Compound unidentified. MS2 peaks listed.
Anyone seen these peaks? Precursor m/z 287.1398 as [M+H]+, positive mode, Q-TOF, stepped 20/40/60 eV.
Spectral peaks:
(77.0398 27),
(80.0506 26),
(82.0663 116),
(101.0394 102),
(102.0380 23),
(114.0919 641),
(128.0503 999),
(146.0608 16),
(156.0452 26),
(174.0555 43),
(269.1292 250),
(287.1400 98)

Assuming [M+H]+, what neutral mass results? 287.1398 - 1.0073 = 286.1325 Da.
Got 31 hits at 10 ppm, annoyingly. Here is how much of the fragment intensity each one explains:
C7H20FN6O3P +2.3 ppm, 99%
C16H18N2O3 +2.7 ppm, 99%
C8H22N4O5S +5.0 ppm, 87%
C7H23N6O2PS -5.4 ppm, 84%
Tie-break: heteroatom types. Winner C16H18N2O3 (+2.7 ppm, RDBE 9); runner-up C7H20FN6O3P needs more element kinds.
Proposed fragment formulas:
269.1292 C16H17N2O2+, loss of water (H2O)
128.0503 C9H6N+, loss of C7H13NO3
114.0919 C6H12NO+, loss of C10H7NO2
82.0663 C5H8N+, loss of C11H11NO3
Fragment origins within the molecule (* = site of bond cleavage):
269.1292 *CC1CC(OC)CN1C(=O)c1nccc2ccccc12
128.0503 *c1nccc2ccccc12
114.0919 *CC1CC(OC)CN1*
What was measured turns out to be COC1CC(CO)N(C(=O)c2nccc3ccccc23)C1, i.e. C16H18N2O3.
